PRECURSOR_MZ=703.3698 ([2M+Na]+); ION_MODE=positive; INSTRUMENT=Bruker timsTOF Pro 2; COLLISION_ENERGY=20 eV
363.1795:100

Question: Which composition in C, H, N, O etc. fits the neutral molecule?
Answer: C19H24N4O2
Question: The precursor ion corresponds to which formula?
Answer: C38H48N8NaO4+
Question: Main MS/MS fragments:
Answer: 363.1795 C19H24N4NaO2+
